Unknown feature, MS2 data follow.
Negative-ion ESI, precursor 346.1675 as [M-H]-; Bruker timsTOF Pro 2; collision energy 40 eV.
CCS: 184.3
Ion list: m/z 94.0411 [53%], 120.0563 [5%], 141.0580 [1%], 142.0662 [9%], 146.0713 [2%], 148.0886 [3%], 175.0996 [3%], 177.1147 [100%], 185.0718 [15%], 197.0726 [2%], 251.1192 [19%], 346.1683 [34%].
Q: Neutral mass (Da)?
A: 347.1746
Q: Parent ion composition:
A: C20H20N5O-
Q: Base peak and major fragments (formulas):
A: 251.1192 C16H15N2O-; 185.0718 C11H9N2O-; 177.1147 C9H13N4-; 142.0662 C10H8N-; 94.0411 C4H4N3-
Q: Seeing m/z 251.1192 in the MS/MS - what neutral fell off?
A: C4H5N3
Q: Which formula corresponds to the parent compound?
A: C20H21N5O
Q: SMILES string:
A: O=C(c1ccc(-c2ccccc2)[nH]1)N1CCC(Nc2cccnn2)CC1
